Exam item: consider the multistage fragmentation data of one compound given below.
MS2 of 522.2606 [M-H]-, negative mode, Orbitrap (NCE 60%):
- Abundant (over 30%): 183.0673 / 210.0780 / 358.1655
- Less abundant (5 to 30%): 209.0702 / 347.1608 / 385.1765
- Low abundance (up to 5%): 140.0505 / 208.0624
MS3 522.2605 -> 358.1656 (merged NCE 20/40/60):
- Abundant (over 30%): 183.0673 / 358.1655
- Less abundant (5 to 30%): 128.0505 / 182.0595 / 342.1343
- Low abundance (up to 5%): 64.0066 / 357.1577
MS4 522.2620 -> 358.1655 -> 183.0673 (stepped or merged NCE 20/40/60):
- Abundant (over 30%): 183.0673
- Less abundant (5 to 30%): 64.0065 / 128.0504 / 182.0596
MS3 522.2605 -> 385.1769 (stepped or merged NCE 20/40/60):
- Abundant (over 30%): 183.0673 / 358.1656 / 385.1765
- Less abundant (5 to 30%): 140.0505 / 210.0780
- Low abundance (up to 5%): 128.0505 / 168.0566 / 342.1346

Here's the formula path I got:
C30H32N7O2- -(C8H11NO)-> C22H21N6O-
{"formula": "C30H33N7O2", "smiles": "C=CC(=O)N1CCCC(n2nc(-c3cccc(C(=O)Nc4ccc(C(C)C)c(C)c4)c3)c3c(N)ncnc32)C1"}
